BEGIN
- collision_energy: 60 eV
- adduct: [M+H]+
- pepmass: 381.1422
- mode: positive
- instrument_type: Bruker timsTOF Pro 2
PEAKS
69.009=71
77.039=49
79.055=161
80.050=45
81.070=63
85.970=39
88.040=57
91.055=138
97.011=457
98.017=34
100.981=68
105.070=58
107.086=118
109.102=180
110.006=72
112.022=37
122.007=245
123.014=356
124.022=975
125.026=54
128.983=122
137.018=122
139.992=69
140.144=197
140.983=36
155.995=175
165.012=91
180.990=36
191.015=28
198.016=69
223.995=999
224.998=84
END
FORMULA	C17H24N4O2S2
GROUPS	alcohol; urea; thiophene
SMILES	Cc1ccsc1-c1nsc(NC(=O)N(C)CC2(O)CCCCCC2)n1
